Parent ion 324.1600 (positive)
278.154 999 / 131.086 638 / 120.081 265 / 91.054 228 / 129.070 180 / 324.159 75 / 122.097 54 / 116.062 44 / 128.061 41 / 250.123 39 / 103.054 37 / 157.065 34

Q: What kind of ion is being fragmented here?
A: [M+H]+
Q: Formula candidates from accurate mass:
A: C13H21N7OS (-0.3 ppm), C15H24F3NOS (-1.1 ppm), C20H21NO3 (+1.8 ppm), C8H21F4N7S (+3.7 ppm), C13H26NO6P (+9.1 ppm); 32 CHNOPSFCl formulas within 10 ppm
Q: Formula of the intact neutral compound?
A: C20H21NO3
Q: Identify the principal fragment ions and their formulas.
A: 278.154 C19H20NO+, 131.086 C10H11+, 129.070 C10H9+, 128.061 C10H8+, 122.097 C8H12N+, 120.081 C8H10N+, 116.062 C9H8+, 91.054 C7H7+
Q: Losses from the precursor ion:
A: CH2O2 (formic acid (or H2O + CO)) to 278.154
Q: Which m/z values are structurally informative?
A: 91.054 = benzyl/tropylium
Q: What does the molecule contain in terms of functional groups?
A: carboxylic acid; amide; benzene ring
Q: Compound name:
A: 2-[3-(1,2,3,4-tetrahydronaphthalene-1-amido)phenyl]propanoic acid
Q: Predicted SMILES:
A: CC(C(=O)O)c1cccc(NC(=O)C2CCCc3ccccc32)c1
Q: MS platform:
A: Bruker timsTOF Pro 2
Q: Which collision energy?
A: 20/40/60 eV combined
Q: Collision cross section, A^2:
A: 177.8
